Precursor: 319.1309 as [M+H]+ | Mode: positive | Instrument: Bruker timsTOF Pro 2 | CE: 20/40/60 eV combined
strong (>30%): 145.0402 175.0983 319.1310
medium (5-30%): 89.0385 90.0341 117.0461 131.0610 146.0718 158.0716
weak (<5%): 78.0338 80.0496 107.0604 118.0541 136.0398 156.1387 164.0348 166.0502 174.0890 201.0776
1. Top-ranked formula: C17H14N6O
2. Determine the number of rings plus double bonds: 14
3. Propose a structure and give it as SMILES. O=C(NCc1ccnc(-n2cccn2)c1)c1n[nH]c2ccccc12
